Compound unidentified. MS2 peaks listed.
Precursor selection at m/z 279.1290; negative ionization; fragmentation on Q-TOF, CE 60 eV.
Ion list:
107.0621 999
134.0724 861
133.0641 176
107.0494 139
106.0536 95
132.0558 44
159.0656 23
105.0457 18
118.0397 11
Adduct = [M-H]-
Formula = C13H20N4OS
Smiles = CCC(CSC)NC(=O)Nc1cnc(C2CC2)nc1
